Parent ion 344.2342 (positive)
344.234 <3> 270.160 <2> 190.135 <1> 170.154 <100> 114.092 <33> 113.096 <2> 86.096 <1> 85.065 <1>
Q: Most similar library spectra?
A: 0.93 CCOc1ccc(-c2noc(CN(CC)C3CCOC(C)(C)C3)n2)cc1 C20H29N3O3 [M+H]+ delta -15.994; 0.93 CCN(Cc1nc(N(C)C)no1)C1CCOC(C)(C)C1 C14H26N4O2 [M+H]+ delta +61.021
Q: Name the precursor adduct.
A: [M+H]+
Q: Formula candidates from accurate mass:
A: C12H31ClFN7O (+1.9 ppm), C20H29N3O2 (+2.8 ppm), C15H29F4N3O (+6.5 ppm), C17H30F5N (-8.5 ppm), C25H29N (-9.0 ppm); 20 CHNOPSFCl formulas within 10 ppm
Q: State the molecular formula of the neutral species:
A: C20H29N3O2
Q: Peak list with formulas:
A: 170.154 C10H20NO+; 114.092 C6H12NO+
Q: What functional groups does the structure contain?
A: tertiary amine, benzene ring
Q: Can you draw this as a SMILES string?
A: CCN(Cc1nc(Cc2ccccc2C)no1)C1CCOC(C)(C)C1
Q: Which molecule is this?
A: N-ethyl-2,2-dimethyl-N-({3-[(2-methylphenyl)methyl]-1,2,4-oxadiazol-5-yl}methyl)oxan-4-amine
Q: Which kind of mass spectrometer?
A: Bruker timsTOF Pro 2
Q: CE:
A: 20 eV
Q: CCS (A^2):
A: 184.1
